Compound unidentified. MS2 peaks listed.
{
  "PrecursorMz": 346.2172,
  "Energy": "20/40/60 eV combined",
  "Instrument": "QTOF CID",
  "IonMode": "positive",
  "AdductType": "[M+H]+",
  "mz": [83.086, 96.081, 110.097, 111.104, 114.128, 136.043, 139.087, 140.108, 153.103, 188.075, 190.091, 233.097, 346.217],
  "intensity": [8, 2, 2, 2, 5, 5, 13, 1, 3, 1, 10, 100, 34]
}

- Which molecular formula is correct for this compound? C16H31N3O3S
- Report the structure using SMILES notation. CN(CC1CCCC1)C(=O)NC1CCN(CCS(C)(=O)=O)CC1
